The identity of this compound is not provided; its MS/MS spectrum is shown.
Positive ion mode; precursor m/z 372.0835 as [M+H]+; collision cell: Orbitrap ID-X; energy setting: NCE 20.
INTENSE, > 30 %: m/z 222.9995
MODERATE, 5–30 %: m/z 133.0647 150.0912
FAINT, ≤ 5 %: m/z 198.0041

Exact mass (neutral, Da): 371.0762. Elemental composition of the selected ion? C18H18N3O2S2+. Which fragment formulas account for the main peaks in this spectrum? 222.9995 C9H7N2OS2+, 150.0912 C9H12NO+, 133.0647 C9H9O+. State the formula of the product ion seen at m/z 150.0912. C9H12NO+. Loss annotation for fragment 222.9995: C9H11NO. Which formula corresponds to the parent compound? C18H17N3O2S2. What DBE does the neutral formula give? 12. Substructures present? amide; methoxy; aniline nitrogen; benzene ring; thiazole. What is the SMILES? CCc1ccc(C(=O)NC(=S)Nc2nc3ccc(OC)cc3s2)cc1.
